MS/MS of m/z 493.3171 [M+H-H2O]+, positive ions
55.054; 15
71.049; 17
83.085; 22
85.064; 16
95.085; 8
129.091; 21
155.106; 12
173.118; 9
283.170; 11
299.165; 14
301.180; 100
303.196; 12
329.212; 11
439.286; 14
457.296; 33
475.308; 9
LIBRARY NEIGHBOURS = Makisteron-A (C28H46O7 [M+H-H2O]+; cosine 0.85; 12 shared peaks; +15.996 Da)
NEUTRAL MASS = 510.3193
FORMULA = C28H46O8
GROUPS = ketone, alcohol, steroid-type tetracycle
SMILES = CC(CC(O)C(C)(O)C1CCC2(O)C3=CC(=O)C4CC(O)C(O)CC4(C)C3CCC12C)C(C)(O)CO
INSTRUMENT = Orbitrap ID-X
COLLISION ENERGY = merged NCE 20/30/60
